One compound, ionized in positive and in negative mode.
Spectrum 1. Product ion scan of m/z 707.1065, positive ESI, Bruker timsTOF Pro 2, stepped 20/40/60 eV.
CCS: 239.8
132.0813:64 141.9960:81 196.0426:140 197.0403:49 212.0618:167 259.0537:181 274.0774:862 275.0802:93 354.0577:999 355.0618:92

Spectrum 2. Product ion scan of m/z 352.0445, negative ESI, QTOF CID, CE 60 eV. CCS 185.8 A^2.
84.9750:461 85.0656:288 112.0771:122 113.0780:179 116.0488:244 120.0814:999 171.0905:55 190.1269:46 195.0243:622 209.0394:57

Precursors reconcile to 353.0496 from 707.1065 as [2M+H]+, 353.0518 from 352.0445 as [M-H]-.
{"formula": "C14H15N3O4S2", "fragments": "from the [M-H]- precursor, 209.0394 C9H9N2O2S-, 195.0243 C8H7N2O2S-", "smiles": "CC1Cc2cc(S(N)(=O)=O)ccc2N1Cc1csc([N+](=O)[O-])c1", "name": "2-methyl-1-[(5-nitrothiophen-3-yl)methyl]-2,3-dihydro-1H-indole-5-sulfonamide"}
